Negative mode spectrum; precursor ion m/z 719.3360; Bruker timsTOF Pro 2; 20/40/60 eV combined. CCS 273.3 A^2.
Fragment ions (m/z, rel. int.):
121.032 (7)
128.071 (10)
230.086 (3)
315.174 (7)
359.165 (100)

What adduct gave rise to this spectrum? [2M-H]-. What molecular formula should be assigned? C16H28N2O5S. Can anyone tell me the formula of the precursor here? C32H55N4O10S2-. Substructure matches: carboxylic acid, amide, sulfonamide, piperidine. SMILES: CCCCS(=O)(=O)N1CCC(C(=O)N2CCCCC2C(=O)O)CC1. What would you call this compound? 1-[1-(butane-1-sulfonyl)piperidine-4-carbonyl]piperidine-2-carboxylic acid.
